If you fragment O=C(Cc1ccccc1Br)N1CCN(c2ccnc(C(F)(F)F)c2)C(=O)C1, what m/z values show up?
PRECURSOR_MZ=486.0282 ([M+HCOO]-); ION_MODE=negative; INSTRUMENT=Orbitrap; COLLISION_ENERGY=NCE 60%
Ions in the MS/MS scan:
m/z  Intensität
44.9976  7
78.9182  100
161.0323  28
244.0692  4
